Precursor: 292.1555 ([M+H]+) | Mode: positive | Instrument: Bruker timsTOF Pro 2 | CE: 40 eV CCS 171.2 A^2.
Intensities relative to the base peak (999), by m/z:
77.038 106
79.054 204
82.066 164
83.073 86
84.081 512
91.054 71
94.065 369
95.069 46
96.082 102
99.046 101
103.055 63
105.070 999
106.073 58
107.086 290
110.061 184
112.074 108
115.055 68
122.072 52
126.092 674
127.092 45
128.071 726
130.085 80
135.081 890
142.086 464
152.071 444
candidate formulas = C17H17N5 (-0.6 ppm), C16H21NO4 (+4.0 ppm), C11H22ClN5O2 (+6.9 ppm), C9H18FN7O3 (+9.3 ppm); 17 CHNOPSFCl formulas within 10 ppm
formula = C16H21NO4
fragments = 135.081 C9H11O+; 128.071 C6H10NO2+; 105.070 C8H9+
smiles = Cc1ccc(OCC(=O)N2CCCC(C(=O)O)C2)cc1C
name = 1-[2-(3,4-dimethylphenoxy)acetyl]piperidine-3-carboxylic acid
